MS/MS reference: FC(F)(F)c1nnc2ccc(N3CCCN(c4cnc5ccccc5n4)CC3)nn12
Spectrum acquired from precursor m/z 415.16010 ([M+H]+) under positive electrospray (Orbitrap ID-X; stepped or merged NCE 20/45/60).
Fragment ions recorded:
# INTENSE (30-100%)
395.15453 [C19H17F2N8+]; 415.16099 [C19H18F3N8+]
# MODERATE (5-30%)
131.06023 [C8H7N2+]; 145.07584; 147.05515; 158.07110 [C9H8N3+]; 163.06137; 172.08680 [C10H10N3+]; 184.08692 [C11H10N3+]; 186.10249 [C11H12N3+]; 196.04295 [C7H4F2N5+]; 216.04930 [C7H5F3N5+]; 242.06508 [C9H7F3N5+]; 244.08081 [C9H9F3N5+]; 355.14109 [C19H15N8+]; 375.14729 [C19H16FN8+]
# FAINT (0-5%)
132.06797; 187.04248; 189.03810 [C6H4F3N4+]; 358.06818
